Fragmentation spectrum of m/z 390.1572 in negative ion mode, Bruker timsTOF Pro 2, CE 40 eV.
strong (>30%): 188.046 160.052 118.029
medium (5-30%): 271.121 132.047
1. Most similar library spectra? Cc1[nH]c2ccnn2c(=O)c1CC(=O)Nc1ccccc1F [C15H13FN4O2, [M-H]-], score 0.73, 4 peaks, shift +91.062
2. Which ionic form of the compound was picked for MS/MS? [M-H]-
3. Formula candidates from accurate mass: C21H21N5O3 (+0.1 ppm), C18H22FN5O4 (-2.8 ppm), C11H27FN5O7P (+3.2 ppm), C16H27ClFN5OS (+9.2 ppm); 100 CHNOPSFCl formulas within 10 ppm
4. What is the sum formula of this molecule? C21H21N5O3
5. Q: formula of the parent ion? C21H20N5O3-
6. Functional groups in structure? amide; nitrile; benzene ring; piperidine; pyrazole; pyrimidine
7. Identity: 3-{[1-(2-{5-methyl-7-oxo-4H,7H-pyrazolo[1,5-a]pyrimidin-6-yl}acetyl)piperidin-4-yl]oxy}benzonitrile
8. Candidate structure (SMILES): Cc1[nH]c2ccnn2c(=O)c1CC(=O)N1CCC(Oc2cccc(C#N)c2)CC1
